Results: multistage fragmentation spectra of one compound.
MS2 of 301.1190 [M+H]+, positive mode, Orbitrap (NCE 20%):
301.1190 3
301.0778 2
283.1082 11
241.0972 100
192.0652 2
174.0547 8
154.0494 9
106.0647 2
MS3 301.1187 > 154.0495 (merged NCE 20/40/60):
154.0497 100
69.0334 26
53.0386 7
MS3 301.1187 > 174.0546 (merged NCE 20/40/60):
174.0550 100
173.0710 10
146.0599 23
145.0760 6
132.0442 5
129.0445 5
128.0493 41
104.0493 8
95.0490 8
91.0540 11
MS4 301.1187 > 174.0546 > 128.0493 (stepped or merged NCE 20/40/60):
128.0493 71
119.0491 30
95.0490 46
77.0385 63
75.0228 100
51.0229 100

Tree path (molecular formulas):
C16H17N2O4+ -(C6H9NO2)-> C10H8NO2+ -(CH2O2)-> C9H6N+
Deduce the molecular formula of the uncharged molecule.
C16H16N2O4
Can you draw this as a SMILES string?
O=C(O)CCc1ccc(NC(=O)c2cc(C3CC3)on2)cc1
